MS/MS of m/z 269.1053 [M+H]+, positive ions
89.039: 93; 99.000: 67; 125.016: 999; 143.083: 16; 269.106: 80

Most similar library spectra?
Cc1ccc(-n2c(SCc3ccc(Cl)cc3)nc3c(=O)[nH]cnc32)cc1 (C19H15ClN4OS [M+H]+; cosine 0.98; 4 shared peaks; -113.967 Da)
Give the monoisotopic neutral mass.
268.0979
Chemical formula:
C13H17ClN2O2
Annotated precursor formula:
C13H18ClN2O2+
Major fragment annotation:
125.016 C7H6Cl+; 89.039 C7H5+
Characteristic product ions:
125.016 = chlorobenzyl
Output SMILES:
NC1CCN(C(=O)COCc2ccccc2Cl)C1
Instrument:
Bruker timsTOF Pro 2
Collision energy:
stepped 20/40/60 eV
CCS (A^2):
158.4
